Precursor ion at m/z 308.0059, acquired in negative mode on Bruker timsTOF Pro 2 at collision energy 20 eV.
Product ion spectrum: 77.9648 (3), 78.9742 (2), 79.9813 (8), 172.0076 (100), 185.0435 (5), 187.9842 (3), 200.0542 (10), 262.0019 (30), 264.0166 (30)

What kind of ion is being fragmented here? [M-H]-
What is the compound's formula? C13H11NO4S2
Inferred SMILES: c1cccc(Sc2ccc(S(N)(=O)=O)cc2)c1C(=O)O
